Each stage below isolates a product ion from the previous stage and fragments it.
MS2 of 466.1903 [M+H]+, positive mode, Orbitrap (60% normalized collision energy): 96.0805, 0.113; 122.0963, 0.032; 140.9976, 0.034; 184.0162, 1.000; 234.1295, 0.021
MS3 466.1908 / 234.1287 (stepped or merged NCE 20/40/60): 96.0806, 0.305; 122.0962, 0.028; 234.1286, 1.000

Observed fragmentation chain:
C23H30ClFN3O4+, minus C9H13ClN2O3 gives C14H17FNO+
- What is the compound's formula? C23H29ClFN3O4
- Structure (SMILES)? c1c(Cl)c(N)cc(OC)c1C(=O)NC1CCN(CCCOc2ccc(F)cc2)CC1OC
- Which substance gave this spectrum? cisapride
